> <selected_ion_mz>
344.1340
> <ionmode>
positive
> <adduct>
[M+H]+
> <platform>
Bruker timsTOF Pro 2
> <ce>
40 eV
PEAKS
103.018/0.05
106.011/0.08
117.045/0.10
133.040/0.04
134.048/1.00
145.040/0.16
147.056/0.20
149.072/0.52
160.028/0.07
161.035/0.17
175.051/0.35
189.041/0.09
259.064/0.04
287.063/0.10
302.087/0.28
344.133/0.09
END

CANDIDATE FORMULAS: C14H16F3N5O2 (+3.2 ppm), C11H17N7O6 (+7.8 ppm), C9H19F2N7O3S (+8.5 ppm), C19H16F3N3 (-8.5 ppm); 59 CHNOPSFCl formulas within 10 ppm
FORMULA: C14H16F3N5O2
PRECURSOR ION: C14H17F3N5O2+
GROUPS: amide, methoxy, benzene ring, trifluoromethyl
SMILES: COc1ccc(C(=O)N(CC(F)(F)F)C(C)C)cc1-n1cnnn1
